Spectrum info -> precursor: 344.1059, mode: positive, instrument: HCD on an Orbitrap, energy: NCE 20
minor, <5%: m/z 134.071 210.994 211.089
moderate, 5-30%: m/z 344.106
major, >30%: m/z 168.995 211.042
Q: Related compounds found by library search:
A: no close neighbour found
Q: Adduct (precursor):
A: [M+H]+
Q: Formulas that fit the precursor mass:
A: C17H17N3O3S (-1.3 ppm), C11H18N7O2PS (+1.7 ppm), C13H20ClF2NO5 (-3.4 ppm), C14H18FN3O4S (-4.6 ppm), C8H17F4N3O7 (-4.8 ppm); 39 CHNOPSFCl formulas within 5 ppm
Q: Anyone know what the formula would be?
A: C17H17N3O3S
Q: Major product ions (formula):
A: 211.042 C10H11O3S+, 168.995 C7H5O3S+
Q: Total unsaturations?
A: 11
Q: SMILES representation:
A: CCCS(=O)(=O)c1ccccc1C(=O)Nc1nc2ccccc2[nH]1
